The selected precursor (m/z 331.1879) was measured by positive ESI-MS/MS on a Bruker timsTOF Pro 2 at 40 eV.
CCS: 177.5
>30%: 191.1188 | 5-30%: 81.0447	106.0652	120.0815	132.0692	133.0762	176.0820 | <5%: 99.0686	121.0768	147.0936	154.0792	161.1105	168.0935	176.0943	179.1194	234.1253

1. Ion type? [M+H]+
2. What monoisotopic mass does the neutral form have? 330.1804
3. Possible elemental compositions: C16H22N6O2 (+0.6 ppm), C16H30N2OS2 (+2.0 ppm), C11H25F3N6S (-2.2 ppm), C11H28FN4O4P (-7.9 ppm); 35 CHNOPSFCl formulas within 10 ppm
4. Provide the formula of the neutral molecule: C16H22N6O2
5. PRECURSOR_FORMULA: C16H23N6O2+
6. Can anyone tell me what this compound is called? 1-{[6-(2-methylmorpholin-4-yl)pyridin-3-yl]methyl}-3-[(1H-pyrazol-3-yl)methyl]urea
7. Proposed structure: C1(C)CN(c2ccc(CNC(=O)NCc3cc[nH]n3)cn2)CCO1
